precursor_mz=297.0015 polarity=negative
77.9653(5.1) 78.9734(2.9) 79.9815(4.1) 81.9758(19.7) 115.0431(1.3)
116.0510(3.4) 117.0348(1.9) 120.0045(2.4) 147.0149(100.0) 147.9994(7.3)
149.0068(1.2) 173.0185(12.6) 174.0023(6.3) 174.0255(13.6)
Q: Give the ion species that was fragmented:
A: [M-H]-
Q: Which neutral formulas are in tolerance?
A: C11H10N2O4S2 (+1.9 ppm), C13H8F2O4S (-7.9 ppm), C9HF3N6O3 (+8.6 ppm); 74 CHNOPSFCl formulas within 10 ppm
Q: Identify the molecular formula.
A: C11H10N2O4S2
Q: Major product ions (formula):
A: 174.0023 C9H4NOS-; 81.9758 C3NS-; 77.9653 NO2S-
Q: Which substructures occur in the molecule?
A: ester, methoxy, sulfonamide, benzene ring, thiazole
Q: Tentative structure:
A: COC(=O)c1nc(-c2ccc(S(N)(=O)=O)cc2)cs1
Q: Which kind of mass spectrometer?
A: Bruker timsTOF Pro 2
Q: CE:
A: 60 eV
Q: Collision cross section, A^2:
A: 173.5
